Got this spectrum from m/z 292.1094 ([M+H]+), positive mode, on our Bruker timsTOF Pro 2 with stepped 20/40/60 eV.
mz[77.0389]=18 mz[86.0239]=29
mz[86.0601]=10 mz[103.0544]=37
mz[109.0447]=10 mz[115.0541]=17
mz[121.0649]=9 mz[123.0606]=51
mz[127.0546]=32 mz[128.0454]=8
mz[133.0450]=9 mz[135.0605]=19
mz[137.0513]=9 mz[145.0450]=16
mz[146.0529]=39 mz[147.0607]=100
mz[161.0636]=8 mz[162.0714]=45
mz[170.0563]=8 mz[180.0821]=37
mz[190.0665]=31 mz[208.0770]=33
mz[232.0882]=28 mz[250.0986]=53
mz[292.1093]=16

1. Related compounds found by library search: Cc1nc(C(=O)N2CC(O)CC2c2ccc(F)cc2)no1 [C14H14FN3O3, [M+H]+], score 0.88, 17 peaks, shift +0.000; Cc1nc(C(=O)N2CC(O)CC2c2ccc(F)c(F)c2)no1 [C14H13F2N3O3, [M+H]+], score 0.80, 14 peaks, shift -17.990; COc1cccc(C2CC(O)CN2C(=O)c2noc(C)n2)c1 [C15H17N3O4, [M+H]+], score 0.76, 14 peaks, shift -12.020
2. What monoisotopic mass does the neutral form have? 291.1019
3. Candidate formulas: C14H14FN3O3 (+0.7 ppm), C11H18ClF4NO (+2.8 ppm), C8H16F3N3O5 (-7.2 ppm); 37 CHNOPSFCl formulas within 10 ppm
4. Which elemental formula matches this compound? C14H14FN3O3
5. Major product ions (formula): 250.0986 C12H13FN3O2+; 208.0770 C11H11FNO2+; 180.0821 C10H11FNO+; 162.0714 C10H9FN+; 147.0607 C10H8F+; 146.0529 C10H7F+; 123.0606 C8H8F+; 103.0544 C8H7+
6. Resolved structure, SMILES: Cc1nc(C(=O)N2CC(O)CC2c2cccc(F)c2)no1
